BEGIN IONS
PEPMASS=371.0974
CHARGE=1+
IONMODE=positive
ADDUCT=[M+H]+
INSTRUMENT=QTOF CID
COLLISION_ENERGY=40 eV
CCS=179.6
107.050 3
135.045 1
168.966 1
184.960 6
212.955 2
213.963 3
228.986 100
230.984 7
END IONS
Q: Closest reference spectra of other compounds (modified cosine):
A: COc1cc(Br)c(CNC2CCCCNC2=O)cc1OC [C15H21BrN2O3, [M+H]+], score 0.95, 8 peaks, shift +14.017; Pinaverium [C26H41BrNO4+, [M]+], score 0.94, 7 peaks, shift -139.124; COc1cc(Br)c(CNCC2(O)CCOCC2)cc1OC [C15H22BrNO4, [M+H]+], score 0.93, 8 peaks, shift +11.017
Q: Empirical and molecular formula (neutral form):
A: C16H23BrN2O3
Q: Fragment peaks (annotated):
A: 228.986 C9H10BrO2+, 213.963 C8H7BrO2+, 184.960 C7H6BrO+
Q: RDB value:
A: 6
Q: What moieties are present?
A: amide, methoxy, secondary amine, benzene ring, piperidine, aryl bromide
Q: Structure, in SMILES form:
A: COc1cc(Br)c(CNC2CCN(C(C)=O)CC2)cc1OC
